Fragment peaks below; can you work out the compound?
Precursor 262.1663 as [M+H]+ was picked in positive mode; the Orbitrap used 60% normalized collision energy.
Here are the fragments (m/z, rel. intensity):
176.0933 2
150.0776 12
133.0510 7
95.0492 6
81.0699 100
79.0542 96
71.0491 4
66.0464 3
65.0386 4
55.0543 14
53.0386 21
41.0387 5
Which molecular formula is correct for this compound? C13H19N5O
Any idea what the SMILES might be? O(C)C1CC(Nc2ncnc3c2cnn3C)C1(C)C
